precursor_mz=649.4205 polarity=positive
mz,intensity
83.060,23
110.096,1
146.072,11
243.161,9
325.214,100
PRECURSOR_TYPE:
[2M+H]+
Empirical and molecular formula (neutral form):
C18H24N6
Determine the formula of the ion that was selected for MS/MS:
C36H49N12+
Major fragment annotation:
325.214 C18H25N6+, 243.161 C14H19N4+, 146.072 C8H8N3+, 83.060 C4H7N2+
Q: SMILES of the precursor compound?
CN(CC1CCCN(C)C1c1cncn1C)c1ccc(C#N)nc1
Instrument:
Bruker timsTOF Pro 2
Collision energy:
40 eV
Collision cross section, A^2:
246.4
